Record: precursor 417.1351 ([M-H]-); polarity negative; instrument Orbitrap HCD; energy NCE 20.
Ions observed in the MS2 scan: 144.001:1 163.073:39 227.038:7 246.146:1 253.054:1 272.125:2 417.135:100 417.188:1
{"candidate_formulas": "C18H20ClFN8O (-2.1 ppm), C19H23F4N2O2P (-2.3 ppm), C20H31ClO3S2 (+4.9 ppm); 98 CHNOPSFCl formulas within 5 ppm", "formula": "C18H20ClFN8O", "smiles": "c1(NC(=O)CN2CCN(c3ncnc4c3nnn4CC)CC2)ccc(F)c(Cl)c1"}
